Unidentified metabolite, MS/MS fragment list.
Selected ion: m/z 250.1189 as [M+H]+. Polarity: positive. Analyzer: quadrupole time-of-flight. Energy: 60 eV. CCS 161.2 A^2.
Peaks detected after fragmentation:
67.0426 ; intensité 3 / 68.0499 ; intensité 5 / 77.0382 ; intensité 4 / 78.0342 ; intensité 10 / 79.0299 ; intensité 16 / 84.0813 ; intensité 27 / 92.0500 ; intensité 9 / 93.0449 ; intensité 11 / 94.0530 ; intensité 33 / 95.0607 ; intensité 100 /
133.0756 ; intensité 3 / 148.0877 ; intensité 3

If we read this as [M+H]+, the neutral should be 250.1189 - 1.0073 = 249.1116 Da.
10 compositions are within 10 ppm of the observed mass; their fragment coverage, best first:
C12H15N3O3 +1.1 ppm, 100%
C10H12FN7 -8.8 ppm, 100%
C10H17F2N3S +2.0 ppm, 97%
C10H20NO4P -5.5 ppm, 90%
Equally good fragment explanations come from C12H15N3O3 and C10H12FN7. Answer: C12H15N3O3, with +1.1 ppm error and RDBE 7.
Interpretation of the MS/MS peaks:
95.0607 C5H7N2+, loss of C7H9NO3
94.0530 C5H6N2+, loss of C7H10NO3
93.0449 C5H5N2+, loss of C7H11NO3
84.0813 C5H10N+, loss of C7H6N2O3; tetrahydropyridinium (piperidine type)
79.0299 C4H3N2+, loss of C8H13NO3
Which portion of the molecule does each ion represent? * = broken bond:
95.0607 *c1ccnc(C)n1
94.0530 *c1ccnc(C)n1
93.0449 *c1ccnc(C)n1
84.0813 *C1CCCCN1*
Solution: 1-(2-methylpyrimidine-4-carbonyl)piperidine-2-carboxylic acid (C12H15N3O3), SMILES C1CCC(C(=O)O)N(C(=O)c2ccnc(C)n2)C1.
The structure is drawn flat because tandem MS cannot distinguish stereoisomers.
